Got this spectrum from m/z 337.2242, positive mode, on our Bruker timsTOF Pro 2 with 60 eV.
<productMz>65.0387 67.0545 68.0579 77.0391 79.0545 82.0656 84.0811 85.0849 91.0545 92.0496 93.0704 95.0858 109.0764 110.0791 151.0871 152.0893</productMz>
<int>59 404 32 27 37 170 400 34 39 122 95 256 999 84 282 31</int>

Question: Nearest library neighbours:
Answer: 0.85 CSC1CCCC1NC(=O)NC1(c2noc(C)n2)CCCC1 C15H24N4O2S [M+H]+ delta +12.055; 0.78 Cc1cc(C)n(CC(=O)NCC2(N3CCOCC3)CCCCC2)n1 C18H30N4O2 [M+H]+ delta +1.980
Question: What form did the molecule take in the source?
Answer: [M+H]+
Question: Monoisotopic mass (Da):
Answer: 336.2161
Question: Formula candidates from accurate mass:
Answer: C14H29FN4O4 (-1.1 ppm), C17H28N4O3 (+2.3 ppm), C10H25FN10O2 (+6.9 ppm), C14H32N4O3S (-7.7 ppm), C12H26F2N8O (-8.4 ppm); 18 CHNOPSFCl formulas within 10 ppm
Question: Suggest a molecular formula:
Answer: C17H28N4O3
Question: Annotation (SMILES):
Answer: COCCC1(CNC(=O)NC2(c3noc(C)n3)CCCC2)CCC1
Question: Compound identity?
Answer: 3-{[1-(2-methoxyethyl)cyclobutyl]methyl}-1-[1-(5-methyl-1,2,4-oxadiazol-3-yl)cyclopentyl]urea
